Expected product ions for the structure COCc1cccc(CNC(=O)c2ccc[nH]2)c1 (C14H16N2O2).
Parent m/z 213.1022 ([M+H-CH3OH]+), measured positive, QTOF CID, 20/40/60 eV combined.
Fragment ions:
strong (>30%): 120.081 [C8H10N+] 146.061 [C9H8NO+] 94.029 [C5H4NO+] 170.097 128.062
medium (5-30%): 91.054 [C7H7+] 154.066 155.073
Collision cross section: 143.9
